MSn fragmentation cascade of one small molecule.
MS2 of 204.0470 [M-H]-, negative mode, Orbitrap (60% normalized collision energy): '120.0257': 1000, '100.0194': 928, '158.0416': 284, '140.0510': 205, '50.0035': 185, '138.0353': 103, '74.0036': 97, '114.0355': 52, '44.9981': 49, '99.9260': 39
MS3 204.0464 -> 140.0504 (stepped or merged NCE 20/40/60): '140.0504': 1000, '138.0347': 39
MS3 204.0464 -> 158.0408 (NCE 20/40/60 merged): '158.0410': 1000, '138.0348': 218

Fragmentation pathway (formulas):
C11H7FNO2- -(CHFO2)-> C10H6N-
C11H7FNO2- -(CH2O2)-> C10H5FN-
- Molecular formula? C11H8FNO2
- Structure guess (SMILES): N#Cc1cc(F)cc(C2(C(=O)O)CC2)c1
